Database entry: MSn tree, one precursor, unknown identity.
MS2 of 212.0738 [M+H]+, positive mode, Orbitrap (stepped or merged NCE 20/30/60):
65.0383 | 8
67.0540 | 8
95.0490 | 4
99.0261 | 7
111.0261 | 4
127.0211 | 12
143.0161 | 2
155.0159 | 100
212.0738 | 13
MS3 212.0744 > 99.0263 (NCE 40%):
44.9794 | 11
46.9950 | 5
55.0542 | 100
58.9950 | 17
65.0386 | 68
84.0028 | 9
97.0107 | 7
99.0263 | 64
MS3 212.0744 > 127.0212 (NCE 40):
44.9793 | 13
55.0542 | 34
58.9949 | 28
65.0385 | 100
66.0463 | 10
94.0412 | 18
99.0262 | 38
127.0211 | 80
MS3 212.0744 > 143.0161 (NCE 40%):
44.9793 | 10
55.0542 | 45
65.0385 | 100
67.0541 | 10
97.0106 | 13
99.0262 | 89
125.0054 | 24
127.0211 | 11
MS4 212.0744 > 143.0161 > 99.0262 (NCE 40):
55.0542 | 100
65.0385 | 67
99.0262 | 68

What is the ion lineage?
C10H14NO2S+ -(C5H7NO2)-> C5H7S+
C10H14NO2S+ -(C4H7NO)-> C6H7OS+
C10H14NO2S+ -(C4H7N)-> C6H7O2S+ -(CO2)-> C5H7S+
{"formula": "C10H13NO2S", "smiles": "CC(C)N1Cc2cc(C(=O)O)sc2C1", "name": "5-Isopropyl-5,6-dihydro-4H-thieno[2,3-c]pyrrole-2-carboxylic acid"}
